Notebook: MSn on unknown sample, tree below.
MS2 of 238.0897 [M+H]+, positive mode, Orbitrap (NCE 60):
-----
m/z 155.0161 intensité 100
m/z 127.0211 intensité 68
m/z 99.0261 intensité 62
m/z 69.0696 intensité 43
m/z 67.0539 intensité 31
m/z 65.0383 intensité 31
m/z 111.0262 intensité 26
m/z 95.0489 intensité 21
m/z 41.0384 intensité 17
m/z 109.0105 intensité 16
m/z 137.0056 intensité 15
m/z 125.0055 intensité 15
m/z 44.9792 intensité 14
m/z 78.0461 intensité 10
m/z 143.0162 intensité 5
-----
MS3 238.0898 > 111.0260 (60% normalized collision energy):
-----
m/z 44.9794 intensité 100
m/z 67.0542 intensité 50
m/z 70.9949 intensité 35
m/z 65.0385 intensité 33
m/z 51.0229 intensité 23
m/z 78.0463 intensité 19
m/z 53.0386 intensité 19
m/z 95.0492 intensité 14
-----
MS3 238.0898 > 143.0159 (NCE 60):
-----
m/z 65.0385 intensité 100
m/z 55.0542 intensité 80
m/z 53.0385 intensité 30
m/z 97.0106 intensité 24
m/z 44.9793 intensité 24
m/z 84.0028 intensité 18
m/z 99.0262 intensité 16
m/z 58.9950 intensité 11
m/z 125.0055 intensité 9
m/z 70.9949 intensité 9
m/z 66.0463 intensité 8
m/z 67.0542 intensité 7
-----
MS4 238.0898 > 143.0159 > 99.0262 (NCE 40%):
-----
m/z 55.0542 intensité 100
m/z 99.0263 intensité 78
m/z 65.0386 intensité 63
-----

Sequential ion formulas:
C12H16NO2S+ -(C6H9NO2)-> C6H7S+
C12H16NO2S+ -(C6H9N)-> C6H7O2S+ -(CO2)-> C5H7S+
Q: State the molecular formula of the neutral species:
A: C12H15NO2S
Q: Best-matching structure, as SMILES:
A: c1(C(=O)O)cc2c(s1)CN(C1CCCC1)C2
